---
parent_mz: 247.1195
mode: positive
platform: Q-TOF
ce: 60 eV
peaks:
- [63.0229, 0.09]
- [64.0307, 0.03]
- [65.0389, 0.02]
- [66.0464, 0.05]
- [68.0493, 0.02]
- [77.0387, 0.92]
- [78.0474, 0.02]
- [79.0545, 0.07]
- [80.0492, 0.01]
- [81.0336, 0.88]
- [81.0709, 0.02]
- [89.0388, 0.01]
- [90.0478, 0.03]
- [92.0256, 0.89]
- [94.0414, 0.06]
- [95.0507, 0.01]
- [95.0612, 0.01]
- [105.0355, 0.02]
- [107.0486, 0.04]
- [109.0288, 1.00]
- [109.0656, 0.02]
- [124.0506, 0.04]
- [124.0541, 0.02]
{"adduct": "[M+H]+", "neutral_mass": "246.1117", "precursor_ion": "C12H15N4O2+", "fragments": "109.0288 C6H5O2+, 92.0256 C4H2N3+, 77.0387 C6H5+", "formula": "C12H14N4O2", "smiles": "COc1ccc(OCc2nnnn2C2CC2)cc1", "name": "1-cyclopropyl-5-[(4-methoxyphenoxy)methyl]-1H-1,2,3,4-tetrazole"}
